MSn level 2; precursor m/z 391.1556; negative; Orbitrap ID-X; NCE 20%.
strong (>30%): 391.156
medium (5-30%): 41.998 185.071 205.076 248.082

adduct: [M-H]-
neutral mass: 392.1637
fragments: 248.082 C15H10N3O-, 205.076 C14H9N2-, 185.071 C11H9N2O-, 41.998 CNO-
formula: C25H20N4O
smiles: O=C(NCCc1c[nH]c2ccccc12)c1cc(-c2cccnc2)nc2ccccc12
